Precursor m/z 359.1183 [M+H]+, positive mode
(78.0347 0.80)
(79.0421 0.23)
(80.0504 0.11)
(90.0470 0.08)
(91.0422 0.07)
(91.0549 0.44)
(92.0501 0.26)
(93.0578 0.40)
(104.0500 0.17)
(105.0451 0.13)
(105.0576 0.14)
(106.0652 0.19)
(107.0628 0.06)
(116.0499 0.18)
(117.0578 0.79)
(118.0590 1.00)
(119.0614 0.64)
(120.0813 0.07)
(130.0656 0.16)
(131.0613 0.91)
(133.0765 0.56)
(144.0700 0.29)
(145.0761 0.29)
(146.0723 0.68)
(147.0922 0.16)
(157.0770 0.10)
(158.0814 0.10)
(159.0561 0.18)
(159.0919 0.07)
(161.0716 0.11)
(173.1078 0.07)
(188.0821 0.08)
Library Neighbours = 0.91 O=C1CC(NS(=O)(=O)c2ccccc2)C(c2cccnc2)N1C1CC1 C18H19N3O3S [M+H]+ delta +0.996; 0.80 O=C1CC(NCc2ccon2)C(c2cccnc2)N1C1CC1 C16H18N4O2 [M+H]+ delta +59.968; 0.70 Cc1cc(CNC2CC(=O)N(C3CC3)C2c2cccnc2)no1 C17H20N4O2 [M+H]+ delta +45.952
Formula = C17H18N4O3S
Rdbe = 11
Smiles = O=C1CC(NS(=O)(=O)c2cccnc2)C(c2cccnc2)N1C1CC1
Instrument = Bruker timsTOF Pro 2
Collision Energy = 60 eV
Ccs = 186.3
